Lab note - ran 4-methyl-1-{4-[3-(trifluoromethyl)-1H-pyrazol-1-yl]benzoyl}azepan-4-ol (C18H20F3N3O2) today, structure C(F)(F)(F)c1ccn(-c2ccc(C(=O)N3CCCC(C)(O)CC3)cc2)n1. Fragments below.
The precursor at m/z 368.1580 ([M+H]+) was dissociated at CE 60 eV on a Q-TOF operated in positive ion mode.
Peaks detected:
116.0501 18
142.0532 19
164.0322 8
184.0377 19
191.0425 100
211.0483 75
239.0435 65
